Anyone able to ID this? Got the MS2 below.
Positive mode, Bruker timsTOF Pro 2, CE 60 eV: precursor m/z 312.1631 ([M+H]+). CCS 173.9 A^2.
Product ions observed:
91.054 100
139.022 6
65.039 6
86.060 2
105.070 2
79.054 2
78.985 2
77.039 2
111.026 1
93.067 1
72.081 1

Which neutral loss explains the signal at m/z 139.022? C9H19NO2
Which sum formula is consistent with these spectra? C16H25NO3S
Please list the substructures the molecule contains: secondary amine, benzene ring
Structure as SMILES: Cc1ccc(S(=O)(=O)CC(C)NC2COC(C)(C)C2)cc1
